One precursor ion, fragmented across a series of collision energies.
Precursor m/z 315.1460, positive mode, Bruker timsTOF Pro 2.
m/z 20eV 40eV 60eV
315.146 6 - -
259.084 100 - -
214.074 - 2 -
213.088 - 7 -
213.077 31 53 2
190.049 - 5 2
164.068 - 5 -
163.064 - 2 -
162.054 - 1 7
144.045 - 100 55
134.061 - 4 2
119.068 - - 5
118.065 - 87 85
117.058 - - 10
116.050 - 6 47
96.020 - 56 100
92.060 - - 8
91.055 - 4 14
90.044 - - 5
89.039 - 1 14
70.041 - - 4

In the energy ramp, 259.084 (C12H11N4O3+) starts as the base peak and 96.020 (C3H2N3O+) ends as it.
adduct: [M+H]+
fragments: 259.084 C12H11N4O3+, 213.077 C11H9N4O+, 144.045 C9H6NO+, 118.065 C8H8N+, 117.058 C8H7N+, 116.050 C8H6N+, 96.020 C3H2N3O+, 91.055 C7H7+
formula: C16H18N4O3
smiles: CC(C)(C)n1cnc(C(=O)N2CC(C(=O)O)c3ccccc32)n1
